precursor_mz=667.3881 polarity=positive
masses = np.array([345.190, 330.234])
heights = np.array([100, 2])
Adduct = [2M+Na]+
Formula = C16H26N4O3
Precursor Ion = C32H52N8NaO6+
Instrument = Bruker timsTOF Pro 2
Collision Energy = 20 eV
Ccs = 250.9
